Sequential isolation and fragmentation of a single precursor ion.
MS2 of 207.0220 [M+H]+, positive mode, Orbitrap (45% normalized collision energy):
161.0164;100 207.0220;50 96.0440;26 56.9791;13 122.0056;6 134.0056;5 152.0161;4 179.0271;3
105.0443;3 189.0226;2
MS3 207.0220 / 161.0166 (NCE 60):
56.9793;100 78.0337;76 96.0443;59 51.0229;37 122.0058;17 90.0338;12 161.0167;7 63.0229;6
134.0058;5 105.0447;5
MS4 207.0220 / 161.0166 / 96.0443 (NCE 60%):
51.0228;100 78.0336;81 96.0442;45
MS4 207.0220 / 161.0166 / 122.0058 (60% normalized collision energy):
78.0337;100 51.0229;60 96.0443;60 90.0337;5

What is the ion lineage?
C9H7N2O2S+, minus CH2O2 gives C8H5N2S+, minus C2HN gives C6H4NS+
What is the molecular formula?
C9H6N2O2S
Q: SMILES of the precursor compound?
O=C(O)c1csc(-c2ccccn2)n1
